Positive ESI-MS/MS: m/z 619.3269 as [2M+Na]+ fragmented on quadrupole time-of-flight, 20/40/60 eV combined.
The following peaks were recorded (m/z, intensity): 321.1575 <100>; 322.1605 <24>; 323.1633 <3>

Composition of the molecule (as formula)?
C18H22N2O2
Elemental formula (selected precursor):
C36H44N4NaO4+
Which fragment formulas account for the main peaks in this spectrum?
321.1575 C18H22N2NaO2+
